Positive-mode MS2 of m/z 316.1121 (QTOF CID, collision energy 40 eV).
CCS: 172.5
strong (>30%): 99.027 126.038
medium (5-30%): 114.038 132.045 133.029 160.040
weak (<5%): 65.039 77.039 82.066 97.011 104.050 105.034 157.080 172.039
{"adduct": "[M+H]+", "formula": "C16H17N3O2S", "smiles": "CCc1cnc(CN(C)C(=O)Cc2noc3ccccc23)s1", "name": "2-(1,2-benzoxazol-3-yl)-N-[(5-ethyl-1,3-thiazol-2-yl)methyl]-N-methylacetamide"}
